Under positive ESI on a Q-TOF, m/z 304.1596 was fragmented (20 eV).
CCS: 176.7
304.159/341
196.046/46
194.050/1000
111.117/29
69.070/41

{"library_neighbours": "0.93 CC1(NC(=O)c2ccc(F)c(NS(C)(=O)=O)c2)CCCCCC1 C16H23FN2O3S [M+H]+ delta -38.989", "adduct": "[M+H]+", "candidate_formulas": "C15H21N5S (+1.8 ppm), C14H23ClFN3O (+3.2 ppm), C9H23F2N5O2S (-5.7 ppm); 20 CHNOPSFCl formulas within 10 ppm", "formula": "C15H21N5S", "smiles": "Cn1c(SCC2CCCCCC2)nnc1-c1cnccn1", "name": "2-{5-[(cycloheptylmethyl)sulfanyl]-4-methyl-4H-1,2,4-triazol-3-yl}pyrazine"}
